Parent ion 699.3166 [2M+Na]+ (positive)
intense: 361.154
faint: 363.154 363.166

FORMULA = C20H22N2O3
INSTRUMENT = Bruker timsTOF Pro 2
COLLISION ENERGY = 20 eV
CCS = 258.2
